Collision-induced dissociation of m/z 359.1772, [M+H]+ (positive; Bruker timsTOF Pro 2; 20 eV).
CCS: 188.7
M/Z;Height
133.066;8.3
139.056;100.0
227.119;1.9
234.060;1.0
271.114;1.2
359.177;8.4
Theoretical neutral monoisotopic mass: 358.1693. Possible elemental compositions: C20H23FN2O3 (+1.8 ppm), C16H27F4O2P (+4.0 ppm), C17H24F6O (-9.0 ppm); 67 CHNOPSFCl formulas within 10 ppm. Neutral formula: C20H23FN2O3. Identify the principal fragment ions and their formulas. 139.056 C8H8FO+. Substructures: amide, methoxy, tertiary amine, benzene ring, aryl fluoride. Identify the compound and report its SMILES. C1CC(NC(=O)CN(C)Cc2ccc(OC)c(F)c2)c2ccccc2O1.
